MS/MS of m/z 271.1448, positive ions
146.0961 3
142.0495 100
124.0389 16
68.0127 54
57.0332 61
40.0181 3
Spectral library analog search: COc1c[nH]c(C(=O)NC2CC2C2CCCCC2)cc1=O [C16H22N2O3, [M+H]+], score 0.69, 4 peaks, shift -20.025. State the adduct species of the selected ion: [M+H]+. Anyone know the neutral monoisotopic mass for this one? 270.1368. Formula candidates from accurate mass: C10H24Cl2N4 (-1.0 ppm), C7H20FN6O2P (+2.2 ppm), C16H18N2O2 (+2.6 ppm), C15H23ClO2 (-4.2 ppm); 11 CHNOPSFCl formulas within 5 ppm. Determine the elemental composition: C16H18N2O2. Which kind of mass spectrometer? Orbitrap ID-X. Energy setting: 60% (normalized).
